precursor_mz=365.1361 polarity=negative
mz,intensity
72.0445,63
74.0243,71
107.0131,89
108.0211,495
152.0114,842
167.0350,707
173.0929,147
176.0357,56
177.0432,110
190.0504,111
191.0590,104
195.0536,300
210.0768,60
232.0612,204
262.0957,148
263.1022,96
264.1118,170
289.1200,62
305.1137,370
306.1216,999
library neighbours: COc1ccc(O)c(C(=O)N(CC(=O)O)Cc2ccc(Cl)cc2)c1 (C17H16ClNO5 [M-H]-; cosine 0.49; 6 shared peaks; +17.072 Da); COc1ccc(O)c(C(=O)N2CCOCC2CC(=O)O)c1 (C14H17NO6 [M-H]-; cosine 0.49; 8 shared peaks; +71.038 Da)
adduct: [M-H]-
formula: C17H22N2O7
fragments: 306.1216 C15H18N2O5-, 167.0350 C8H7O4-, 152.0114 C7H4O4-
smiles: COc1ccc(O)c(C(=O)N2CCOC(CN(CC(=O)O)C(C)=O)C2)c1
instrument: Bruker timsTOF Pro 2
collision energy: 40 eV
ccs: 181.6
